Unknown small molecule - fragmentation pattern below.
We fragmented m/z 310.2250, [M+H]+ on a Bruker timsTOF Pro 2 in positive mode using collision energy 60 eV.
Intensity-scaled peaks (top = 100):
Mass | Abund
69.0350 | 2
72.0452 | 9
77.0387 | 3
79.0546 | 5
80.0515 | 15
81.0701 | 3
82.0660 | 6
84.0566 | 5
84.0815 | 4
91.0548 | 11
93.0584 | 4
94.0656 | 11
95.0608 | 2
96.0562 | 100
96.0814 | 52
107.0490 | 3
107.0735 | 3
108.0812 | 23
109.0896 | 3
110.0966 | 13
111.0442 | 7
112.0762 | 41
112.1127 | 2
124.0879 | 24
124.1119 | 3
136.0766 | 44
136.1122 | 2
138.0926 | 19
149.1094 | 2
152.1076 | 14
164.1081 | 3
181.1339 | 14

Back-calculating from [M+H]+, 310.2250 - 1.0073 yields a neutral mass of 309.2177 Da.
Filtering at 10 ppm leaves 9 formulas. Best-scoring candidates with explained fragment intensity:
C12H28FN5O3 +0.3 ppm, 13%
C15H27N5O2 +4.0 ppm, 97%
C10H28ClN9 +6.8 ppm, 14%
C10H25F2N9 -7.7 ppm, 39%
C20H27N3 -9.0 ppm, 63%
The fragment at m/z 136.0766 argues against C20H27N3, since only C15H27N5O2 gives a fit, namely C8H10NO+.
Fragment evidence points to C15H27N5O2; deviation +4.0 ppm, 5 rings plus double bonds.
Observed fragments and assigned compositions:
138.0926 C8H12NO+, loss of C7H16N4O
136.0766 C8H10NO+, loss of C7H18N4O
124.0879 C6H10N3+, loss of C9H18N2O2
112.0762 C6H10NO+, loss of C9H18N4O
108.0812 C7H10N+, loss of C8H18N4O2
96.0814 C6H10N+, loss of C9H18N4O2
96.0562 C4H6N3+, loss of C11H22N2O2
Taken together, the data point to CCn1nnc(C)c1CN1CCCC(O)(CC(=O)N(C)C)C1 (C15H27N5O2).
